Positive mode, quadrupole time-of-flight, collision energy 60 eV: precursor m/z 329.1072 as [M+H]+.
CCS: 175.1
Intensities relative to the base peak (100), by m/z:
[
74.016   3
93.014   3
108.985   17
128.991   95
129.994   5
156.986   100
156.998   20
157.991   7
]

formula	C15H18ClFN2O3
name	4-[4-(2-chloro-4-fluorobenzoyl)piperazin-1-yl]butanoic acid
smiles	O=C(O)CCCN1CCN(C(=O)c2ccc(F)cc2Cl)CC1
